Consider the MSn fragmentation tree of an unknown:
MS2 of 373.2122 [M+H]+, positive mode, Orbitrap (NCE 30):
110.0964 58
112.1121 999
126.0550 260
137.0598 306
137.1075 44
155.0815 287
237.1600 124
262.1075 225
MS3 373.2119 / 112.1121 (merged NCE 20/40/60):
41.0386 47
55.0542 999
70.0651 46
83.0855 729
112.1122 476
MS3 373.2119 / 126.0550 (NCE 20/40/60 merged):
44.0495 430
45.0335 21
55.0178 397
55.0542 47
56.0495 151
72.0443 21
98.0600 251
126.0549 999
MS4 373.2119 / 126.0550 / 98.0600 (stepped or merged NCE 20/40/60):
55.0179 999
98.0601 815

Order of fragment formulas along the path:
C21H29N2O4+, minus C14H15NO4 gives C7H14N+
C21H29N2O4+, minus C15H21NO2 gives C6H8NO2+, minus CO gives C5H8NO+
Formula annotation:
C21H28N2O4
Annotated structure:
COc1ccc2c(c1)OCCN(C(=O)C1CC(=O)N(C3CCCCC3)C1)C2
